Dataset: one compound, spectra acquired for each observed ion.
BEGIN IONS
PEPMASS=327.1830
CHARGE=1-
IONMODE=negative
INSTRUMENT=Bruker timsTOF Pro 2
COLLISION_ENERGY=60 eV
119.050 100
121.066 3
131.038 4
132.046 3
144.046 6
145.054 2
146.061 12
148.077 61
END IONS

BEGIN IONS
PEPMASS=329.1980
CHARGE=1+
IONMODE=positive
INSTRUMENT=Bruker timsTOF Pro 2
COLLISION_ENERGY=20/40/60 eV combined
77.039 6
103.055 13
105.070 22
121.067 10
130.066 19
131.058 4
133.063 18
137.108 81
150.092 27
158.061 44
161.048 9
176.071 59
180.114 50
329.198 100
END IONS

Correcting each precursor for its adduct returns 328.1903 from 327.1830 as [M-H]-; 328.1907 from 329.1980 as [M+H]+.
1. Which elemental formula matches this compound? C18H24N4O2
2. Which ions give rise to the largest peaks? from the [M+H]+ precursor, 180.114 C9H14N3O+, 176.071 C10H10NO2+, 158.061 C10H8NO+, 150.092 C9H12NO+, 137.108 C8H13N2+
3. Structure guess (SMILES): Cc1nn(C)c(C)c1CCNC(=O)N1CCc2ccc(O)cc2C1
